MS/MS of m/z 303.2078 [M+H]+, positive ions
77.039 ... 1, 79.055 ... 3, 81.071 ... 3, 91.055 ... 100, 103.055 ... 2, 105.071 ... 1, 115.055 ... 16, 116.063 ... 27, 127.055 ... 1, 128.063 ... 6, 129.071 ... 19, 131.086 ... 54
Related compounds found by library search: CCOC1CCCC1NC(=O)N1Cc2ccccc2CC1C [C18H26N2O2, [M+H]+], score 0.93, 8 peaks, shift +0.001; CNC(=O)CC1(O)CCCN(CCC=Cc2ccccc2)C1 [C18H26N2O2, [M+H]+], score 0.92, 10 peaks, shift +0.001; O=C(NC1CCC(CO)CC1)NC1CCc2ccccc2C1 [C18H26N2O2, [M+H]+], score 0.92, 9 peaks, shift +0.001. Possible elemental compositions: C17H31ClO2 (-2.4 ppm), C18H26N2O2 (+3.6 ppm), C8H24F2N8O2 (+4.9 ppm), C15H30N2O2S (-7.5 ppm), C11H23FN8O (+8.7 ppm); 13 CHNOPSFCl formulas within 10 ppm. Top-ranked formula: C18H26N2O2. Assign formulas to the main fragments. 131.086 C10H11+; 116.063 C9H8+; 91.055 C7H7+. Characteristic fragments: 91.055 = benzyl/tropylium. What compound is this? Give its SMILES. C1Cc2ccccc2CC1N(C)C(=O)NC1CCC(O)CC1. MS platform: Bruker timsTOF Pro 2. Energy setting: 60 eV.
